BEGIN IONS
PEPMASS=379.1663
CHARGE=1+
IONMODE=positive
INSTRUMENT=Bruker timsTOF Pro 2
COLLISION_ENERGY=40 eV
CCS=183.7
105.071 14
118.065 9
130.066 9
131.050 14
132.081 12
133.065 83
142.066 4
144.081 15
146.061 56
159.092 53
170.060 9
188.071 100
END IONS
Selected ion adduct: [M+H]+
Write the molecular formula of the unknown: C22H22N2O4
Identified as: 2-[2-(3,4-dihydro-2H-1-benzopyran-4-yl)acetamido]-3-(1H-indol-3-yl)propanoic acid
Resolved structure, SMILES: O=C(CC1CCOc2ccccc21)NC(Cc1c[nH]c2ccccc12)C(=O)O
